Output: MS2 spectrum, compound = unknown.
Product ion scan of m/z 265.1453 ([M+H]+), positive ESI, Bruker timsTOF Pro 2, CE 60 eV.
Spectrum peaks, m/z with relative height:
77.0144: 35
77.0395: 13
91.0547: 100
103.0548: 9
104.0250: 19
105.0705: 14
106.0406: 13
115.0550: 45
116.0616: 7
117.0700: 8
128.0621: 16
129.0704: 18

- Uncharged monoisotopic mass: 264.1375
- Elemental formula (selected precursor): C16H17N4+
- Major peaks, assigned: 129.0704 C10H9+; 115.0550 C9H7+; 104.0250 C5H2N3+; 91.0547 C7H7+; 77.0144 C4HN2+
- Can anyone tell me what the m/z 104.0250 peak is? C5H2N3+
- Neutral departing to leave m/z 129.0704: C6H8N4
- Diagnostic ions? 91.0547 = benzyl/tropylium; 77.0395 = phenyl
- Write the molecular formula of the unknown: C16H16N4
- Rings/DBs: 11
- What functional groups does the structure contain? aniline nitrogen; nitrile; benzene ring
- Output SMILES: CC1(C)C(Nc2cnc(C#N)cn2)C1c1ccccc1
